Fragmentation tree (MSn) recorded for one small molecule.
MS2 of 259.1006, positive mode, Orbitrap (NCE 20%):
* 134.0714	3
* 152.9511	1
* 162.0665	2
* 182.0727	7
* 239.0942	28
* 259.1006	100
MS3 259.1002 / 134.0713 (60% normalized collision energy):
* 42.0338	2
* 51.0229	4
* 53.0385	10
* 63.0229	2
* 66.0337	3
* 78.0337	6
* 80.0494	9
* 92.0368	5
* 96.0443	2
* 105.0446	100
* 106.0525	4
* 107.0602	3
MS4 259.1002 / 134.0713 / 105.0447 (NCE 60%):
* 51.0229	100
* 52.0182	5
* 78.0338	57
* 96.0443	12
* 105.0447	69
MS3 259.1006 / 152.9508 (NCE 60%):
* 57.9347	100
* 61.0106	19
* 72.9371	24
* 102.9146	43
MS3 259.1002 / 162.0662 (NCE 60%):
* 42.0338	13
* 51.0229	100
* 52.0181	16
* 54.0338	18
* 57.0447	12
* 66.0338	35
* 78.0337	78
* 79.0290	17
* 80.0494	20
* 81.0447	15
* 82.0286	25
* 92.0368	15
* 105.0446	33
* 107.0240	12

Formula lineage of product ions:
C10H13F2N4O2+, minus C3H5F2NO2 gives C7H8N3+, minus CH3N gives C6H5N2+
Q: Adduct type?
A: [M+H]+
Q: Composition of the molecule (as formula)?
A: C10H12F2N4O2
Q: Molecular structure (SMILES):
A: Cn1c(NCC(C)(F)F)c(C#N)c(=O)n(C)c1=O
